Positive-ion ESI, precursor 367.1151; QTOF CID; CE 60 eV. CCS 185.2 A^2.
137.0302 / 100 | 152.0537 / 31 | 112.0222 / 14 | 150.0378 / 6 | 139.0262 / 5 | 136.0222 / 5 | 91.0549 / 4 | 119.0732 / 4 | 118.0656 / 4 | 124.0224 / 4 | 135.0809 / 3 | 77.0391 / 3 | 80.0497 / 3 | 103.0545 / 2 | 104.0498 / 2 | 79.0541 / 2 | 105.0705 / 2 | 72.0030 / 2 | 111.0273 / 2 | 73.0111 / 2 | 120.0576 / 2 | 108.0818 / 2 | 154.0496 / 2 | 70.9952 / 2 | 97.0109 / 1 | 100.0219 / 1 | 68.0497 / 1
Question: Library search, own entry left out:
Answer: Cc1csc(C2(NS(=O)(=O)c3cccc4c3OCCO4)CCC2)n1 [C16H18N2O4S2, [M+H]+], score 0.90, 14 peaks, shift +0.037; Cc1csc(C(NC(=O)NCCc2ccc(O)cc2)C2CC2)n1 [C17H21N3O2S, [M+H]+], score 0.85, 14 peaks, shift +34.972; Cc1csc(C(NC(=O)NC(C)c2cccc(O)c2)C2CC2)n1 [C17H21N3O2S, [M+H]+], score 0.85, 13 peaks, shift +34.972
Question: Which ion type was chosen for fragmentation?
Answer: [M+H]+
Question: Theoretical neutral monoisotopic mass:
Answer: 366.1072
Question: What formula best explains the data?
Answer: C17H22N2O3S2
Question: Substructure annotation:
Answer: methoxy, sulfonamide, benzene ring, thiazole
Question: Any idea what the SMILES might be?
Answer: COc1cc(C)c(S(=O)(=O)NC2(c3nc(C)cs3)CCC2)cc1C
